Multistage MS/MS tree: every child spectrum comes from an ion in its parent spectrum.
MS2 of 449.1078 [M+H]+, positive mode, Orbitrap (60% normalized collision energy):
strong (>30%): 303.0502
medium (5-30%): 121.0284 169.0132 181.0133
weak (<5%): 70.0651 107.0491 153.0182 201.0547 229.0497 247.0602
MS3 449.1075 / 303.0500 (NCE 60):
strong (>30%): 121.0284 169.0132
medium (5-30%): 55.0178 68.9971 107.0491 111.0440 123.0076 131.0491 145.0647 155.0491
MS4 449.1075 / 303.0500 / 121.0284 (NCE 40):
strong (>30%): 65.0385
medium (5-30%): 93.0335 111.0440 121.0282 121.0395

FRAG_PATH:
C21H21O11+, minus C6H10O4 gives C15H11O7+
FORMULA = C21H20O11
NAME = Rhodionin
SMILES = CC1OC(Oc2cc(O)c3c(=O)c(O)c(-c4ccc(O)cc4)oc3c2O)C(O)C(O)C1O
